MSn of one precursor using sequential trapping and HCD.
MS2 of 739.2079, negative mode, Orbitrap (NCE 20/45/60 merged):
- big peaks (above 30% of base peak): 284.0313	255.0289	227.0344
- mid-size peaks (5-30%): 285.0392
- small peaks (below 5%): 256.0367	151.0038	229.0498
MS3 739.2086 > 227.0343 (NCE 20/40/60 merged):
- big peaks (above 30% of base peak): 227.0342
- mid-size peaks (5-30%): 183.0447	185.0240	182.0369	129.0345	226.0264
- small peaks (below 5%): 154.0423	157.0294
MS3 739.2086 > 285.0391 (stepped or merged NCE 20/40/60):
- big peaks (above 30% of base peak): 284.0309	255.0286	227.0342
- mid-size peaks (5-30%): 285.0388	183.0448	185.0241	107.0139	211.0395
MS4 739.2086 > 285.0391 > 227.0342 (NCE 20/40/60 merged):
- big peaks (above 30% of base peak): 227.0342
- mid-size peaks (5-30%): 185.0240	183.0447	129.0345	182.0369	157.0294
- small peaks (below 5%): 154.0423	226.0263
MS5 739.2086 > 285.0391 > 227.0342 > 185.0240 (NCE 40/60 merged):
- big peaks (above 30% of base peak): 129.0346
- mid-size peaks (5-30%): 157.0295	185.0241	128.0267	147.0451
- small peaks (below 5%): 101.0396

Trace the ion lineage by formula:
C33H39O19- -(C18H30O13)-> C15H9O6- -(C2H2O2)-> C13H7O4- -(C2H2O)-> C11H5O3-
Adduct	[M-H]-
Formula	C33H40O19
Smiles	CC1OC(OCC2OC(Oc3c(-c4ccc(O)cc4)oc4cc(O)cc(O)c4c3=O)C(OC3OC(C)C(O)C(O)C3O)C(O)C2O)C(O)C(O)C1O
Name	Clitorin
